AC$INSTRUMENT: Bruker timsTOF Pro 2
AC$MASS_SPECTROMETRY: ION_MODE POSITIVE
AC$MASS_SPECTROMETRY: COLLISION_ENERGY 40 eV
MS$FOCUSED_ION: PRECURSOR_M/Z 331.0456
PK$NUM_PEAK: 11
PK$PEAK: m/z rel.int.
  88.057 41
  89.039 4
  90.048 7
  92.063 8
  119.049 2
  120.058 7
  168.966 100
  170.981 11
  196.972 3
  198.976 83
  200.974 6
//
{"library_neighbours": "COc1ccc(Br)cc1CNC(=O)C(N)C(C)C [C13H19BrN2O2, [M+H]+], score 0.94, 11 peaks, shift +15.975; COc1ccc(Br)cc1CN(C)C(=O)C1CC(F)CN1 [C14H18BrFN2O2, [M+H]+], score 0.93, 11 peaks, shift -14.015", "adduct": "[M+H]+", "neutral_mass": "330.0379", "formula": "C13H16BrFN2O2", "name": "(2R,4S)-N-[(5-bromo-2-methoxyphenyl)methyl]-4-fluoropyrrolidine-2-carboxamide", "smiles": "COc1ccc(Br)cc1CNC(=O)C1CC(F)CN1"}
